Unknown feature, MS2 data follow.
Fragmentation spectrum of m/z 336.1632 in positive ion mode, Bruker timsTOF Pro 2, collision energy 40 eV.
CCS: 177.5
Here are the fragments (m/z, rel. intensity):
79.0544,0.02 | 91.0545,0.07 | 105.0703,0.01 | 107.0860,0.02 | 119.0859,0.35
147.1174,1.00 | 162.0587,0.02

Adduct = [M+H]+
Formula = C18H25NO3S
Smiles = CCc1ccc(C(C)(C)C(=O)N2CC3CS(=O)(=O)CC3C2)cc1
Name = (3aR,6aS)-5-[2-(4-ethylphenyl)-2-methylpropanoyl]-hexahydro-1H-2lambda6-thieno[3,4-c]pyrrole-2,2-dione
